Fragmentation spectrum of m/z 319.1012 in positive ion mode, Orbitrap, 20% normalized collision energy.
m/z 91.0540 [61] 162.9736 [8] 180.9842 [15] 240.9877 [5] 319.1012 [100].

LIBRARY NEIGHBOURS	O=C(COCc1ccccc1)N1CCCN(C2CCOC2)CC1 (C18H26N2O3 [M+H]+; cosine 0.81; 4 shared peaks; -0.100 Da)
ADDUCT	[M+H]+
NEUTRAL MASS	318.0939
FORMULA	C18H14N4S
FRAGMENTS	91.0540 C7H7+
DIAGNOSTIC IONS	91.0540 = benzyl/tropylium
GROUPS	thioether; benzene ring
SMILES	c1ccc(CSc2nnc3ccc(-c4ccccc4)nn23)cc1
